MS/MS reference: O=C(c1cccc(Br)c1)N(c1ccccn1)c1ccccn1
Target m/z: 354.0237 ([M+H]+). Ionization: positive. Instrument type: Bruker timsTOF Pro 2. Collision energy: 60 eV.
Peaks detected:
STRONG [>30%]	154.949
MEDIUM [5-30%]	182.945 78.034 76.031 75.023
WEAK [<5%]	182.957 170.072
